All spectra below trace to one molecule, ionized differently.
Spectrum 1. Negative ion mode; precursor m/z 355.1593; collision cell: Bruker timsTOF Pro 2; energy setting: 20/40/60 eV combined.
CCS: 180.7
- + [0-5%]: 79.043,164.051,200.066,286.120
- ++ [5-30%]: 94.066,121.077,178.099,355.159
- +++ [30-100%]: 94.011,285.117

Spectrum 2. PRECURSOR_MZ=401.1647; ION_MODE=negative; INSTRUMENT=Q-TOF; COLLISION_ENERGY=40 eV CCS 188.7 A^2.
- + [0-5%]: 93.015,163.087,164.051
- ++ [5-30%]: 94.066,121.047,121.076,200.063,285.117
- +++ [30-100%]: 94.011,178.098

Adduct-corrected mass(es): 356.1666 from 355.1593 as [M-H]-; 356.1665 from 401.1647 as [M+HCOO]-.
1. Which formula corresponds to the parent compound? C16H22F2N4O3
2. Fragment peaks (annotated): from the [M-H]- precursor, 285.117 C12H15F2N4O2-, 178.099 C9H12N3O-, 121.077 C7H9N2-, 94.066 C6H8N-, 94.011 C2H2F2NO-
3. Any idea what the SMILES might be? C1C(c2cnn(C)c2)C(C(=O)NC)CN1C(=O)C(F)(F)C1(O)CCC1
